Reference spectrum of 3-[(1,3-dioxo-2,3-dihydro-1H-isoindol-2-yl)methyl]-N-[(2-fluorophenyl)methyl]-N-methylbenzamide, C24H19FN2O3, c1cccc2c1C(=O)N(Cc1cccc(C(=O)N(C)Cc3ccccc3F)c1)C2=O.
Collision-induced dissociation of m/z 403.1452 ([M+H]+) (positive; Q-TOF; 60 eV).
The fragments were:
major (above 30% of base peak): 109.0450
moderate (5-30%): 83.0292,130.0291
minor (below 5%): 91.0542,133.0287,160.0398,236.0706,277.0967
